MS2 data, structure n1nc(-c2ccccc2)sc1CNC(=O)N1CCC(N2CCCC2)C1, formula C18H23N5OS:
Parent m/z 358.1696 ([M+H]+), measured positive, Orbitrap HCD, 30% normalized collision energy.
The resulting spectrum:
peak 113.107 0.09 C6H13N2+
peak 141.138 1.00 C8H17N2+
peak 167.118 0.03 C9H15N2O+
peak 218.038 0.04 C10H8N3OS+
